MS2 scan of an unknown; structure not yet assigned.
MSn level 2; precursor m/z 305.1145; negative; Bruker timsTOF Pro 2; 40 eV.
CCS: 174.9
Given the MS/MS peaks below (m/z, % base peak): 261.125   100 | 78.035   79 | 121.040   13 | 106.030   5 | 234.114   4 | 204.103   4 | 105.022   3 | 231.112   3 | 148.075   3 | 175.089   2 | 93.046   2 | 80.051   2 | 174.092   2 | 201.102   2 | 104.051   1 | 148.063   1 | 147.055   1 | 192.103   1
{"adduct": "[M-H]-", "neutral_losses": "CO2 (carbon dioxide) to 261.125", "formula": "C15H18N2O5", "groups": "carboxylic acid; amide; pyridine", "smiles": "C1CC(NC(=O)c2cccc(C(=O)O)n2)CC2(CCOC2)O1"}
